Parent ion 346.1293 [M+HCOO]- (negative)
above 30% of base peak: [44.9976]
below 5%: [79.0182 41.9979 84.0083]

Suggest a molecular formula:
C17H19NO4
Structural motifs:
amide; alcohol; furan
What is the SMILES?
C(O)(CNC(=O)C1CC=CCC1)c1ccc(-c2ccco2)o1
MS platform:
Orbitrap ID-X
Energy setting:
NCE 60%
